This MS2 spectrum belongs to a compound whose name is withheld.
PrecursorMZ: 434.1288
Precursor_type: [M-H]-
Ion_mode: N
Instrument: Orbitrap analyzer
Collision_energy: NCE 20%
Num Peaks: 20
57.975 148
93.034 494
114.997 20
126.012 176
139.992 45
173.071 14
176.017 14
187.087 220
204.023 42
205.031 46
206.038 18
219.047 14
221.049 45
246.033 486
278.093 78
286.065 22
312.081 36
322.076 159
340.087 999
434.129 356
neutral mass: 435.1365
precursor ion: C22H20N5O3S-
formula: C22H21N5O3S
rdbe: 15
smiles: Cc1c(C(=O)CSc2n[nH]c(COc3ccccc3)n2)c(=O)n(-c2ccccc2)n1C
